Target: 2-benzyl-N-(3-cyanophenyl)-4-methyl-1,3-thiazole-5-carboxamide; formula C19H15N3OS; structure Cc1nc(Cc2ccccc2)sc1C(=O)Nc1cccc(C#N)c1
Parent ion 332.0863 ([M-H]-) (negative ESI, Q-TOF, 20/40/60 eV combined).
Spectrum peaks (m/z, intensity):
MZ:
332.087, 70.997, 188.054, 143.025
INTENSITY:
100, 59, 38, 20
